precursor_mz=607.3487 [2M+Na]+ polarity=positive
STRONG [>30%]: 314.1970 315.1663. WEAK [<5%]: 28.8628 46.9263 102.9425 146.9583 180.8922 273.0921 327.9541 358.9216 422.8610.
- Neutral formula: C16H24N2O3
- Which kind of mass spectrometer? Bruker timsTOF Pro 2
- CE: stepped 20/40/60 eV
- Collision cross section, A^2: 248.0
